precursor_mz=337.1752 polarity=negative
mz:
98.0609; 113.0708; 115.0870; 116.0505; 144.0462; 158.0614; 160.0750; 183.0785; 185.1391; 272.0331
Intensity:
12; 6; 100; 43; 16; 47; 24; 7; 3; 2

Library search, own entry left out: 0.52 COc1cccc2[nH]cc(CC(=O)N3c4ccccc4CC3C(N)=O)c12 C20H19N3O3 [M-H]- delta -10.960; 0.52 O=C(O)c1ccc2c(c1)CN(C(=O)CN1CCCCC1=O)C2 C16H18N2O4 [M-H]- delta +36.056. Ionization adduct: [M+HCOO]-. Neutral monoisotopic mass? 292.1787. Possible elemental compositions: C14H23F3N2O (+2.6 ppm), C12H28N4S2 (+5.0 ppm), C16H24N2O3 (-5.8 ppm); 14 CHNOPSFCl formulas within 10 ppm. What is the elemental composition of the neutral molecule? C16H24N2O3. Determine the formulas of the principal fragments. 160.0750 C10H10NO-, 158.0614 C10H8NO-, 115.0870 C5H11N2O-, 113.0708 C5H9N2O-, 98.0609 C5H8NO-. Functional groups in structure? amide, methoxy, benzene ring. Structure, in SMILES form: CCC(NC(=O)CC(C)c1ccccc1OC)C(=O)NC. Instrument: Bruker timsTOF Pro 2. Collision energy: 60 eV. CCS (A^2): 179.9.
